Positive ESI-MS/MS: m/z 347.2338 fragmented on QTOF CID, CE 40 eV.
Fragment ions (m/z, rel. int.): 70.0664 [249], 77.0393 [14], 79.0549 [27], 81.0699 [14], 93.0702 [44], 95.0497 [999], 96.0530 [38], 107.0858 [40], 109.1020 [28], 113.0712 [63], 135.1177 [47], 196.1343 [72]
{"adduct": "[M+H]+", "neutral_mass": "346.2256", "precursor_ion": "C20H31N2O3+", "fragments": "196.1343 C11H18NO2+; 135.1177 C10H15+; 113.0712 C5H9N2O+; 95.0497 C6H7O+; 70.0664 C4H8N+", "formula": "C20H30N2O3", "rdbe": "7", "groups": "urea; furan", "smiles": "c1cc(C)oc1CN(C(=O)NC1CCOC2(CCCCC2)C1)C1CC1"}
